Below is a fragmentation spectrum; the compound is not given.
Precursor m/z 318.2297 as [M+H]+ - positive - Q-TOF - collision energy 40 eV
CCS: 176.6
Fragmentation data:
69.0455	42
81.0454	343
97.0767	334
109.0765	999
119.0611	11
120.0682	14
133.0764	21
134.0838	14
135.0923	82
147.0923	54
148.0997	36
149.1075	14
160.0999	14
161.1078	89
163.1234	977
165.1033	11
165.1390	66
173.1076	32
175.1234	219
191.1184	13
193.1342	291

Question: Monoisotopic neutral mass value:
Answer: 317.2216
Question: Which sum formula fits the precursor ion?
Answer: C17H28N5O+
Question: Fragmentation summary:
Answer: 163.1234 C10H15N2+; 109.0765 C6H9N2+; 81.0454 C4H5N2+
Question: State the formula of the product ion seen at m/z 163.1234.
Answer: C10H15N2+
Question: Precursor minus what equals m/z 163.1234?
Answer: C7H13N3O
Question: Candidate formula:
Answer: C17H27N5O
Question: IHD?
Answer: 7
Question: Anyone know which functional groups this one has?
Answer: secondary amine, imidazole, pyrazole
Question: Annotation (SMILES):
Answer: C1COCCC1C(NCc1cnn(CC)c1)c1nccn1CC
